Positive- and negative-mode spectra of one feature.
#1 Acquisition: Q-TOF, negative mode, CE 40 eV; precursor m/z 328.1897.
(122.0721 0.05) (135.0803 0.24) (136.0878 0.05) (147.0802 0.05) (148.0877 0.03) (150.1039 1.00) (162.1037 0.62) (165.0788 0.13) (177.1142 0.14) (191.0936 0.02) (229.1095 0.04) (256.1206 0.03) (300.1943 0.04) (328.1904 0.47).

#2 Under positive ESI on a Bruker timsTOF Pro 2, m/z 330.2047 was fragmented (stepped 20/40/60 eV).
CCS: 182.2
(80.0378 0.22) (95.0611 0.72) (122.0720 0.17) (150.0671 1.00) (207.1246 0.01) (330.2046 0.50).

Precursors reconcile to 329.1970 from 328.1897 as [M-H]-; 329.1974 from 330.2047 as [M+H]+.
{"formula": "C16H23N7O", "fragments": "from the [M+H]+ precursor, 150.0671 C7H8N3O+; 122.0720 C6H8N3+; 95.0611 C5H7N2+; 80.0378 C4H4N2+", "smiles": "CCc1nc(C2CCN(C(=O)c3cnc(N(C)C)cn3)CC2)n[nH]1", "name": "5-[4-(5-ethyl-1H-1,2,4-triazol-3-yl)piperidine-1-carbonyl]-N,N-dimethylpyrazin-2-amine"}
